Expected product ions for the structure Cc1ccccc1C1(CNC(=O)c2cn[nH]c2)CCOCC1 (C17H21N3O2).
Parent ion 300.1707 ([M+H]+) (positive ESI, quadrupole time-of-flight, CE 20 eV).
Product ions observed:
```text
• 95.025: 71
• 97.065: 22
• 105.071: 17
• 112.051: 86
• 143.086: 84
• 145.102: 16
• 171.118: 63
• 178.098: 15
• 189.128: 11
• 206.155: 56
• 208.109: 32
• 300.171: 100
```
Ion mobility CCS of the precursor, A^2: 171.4
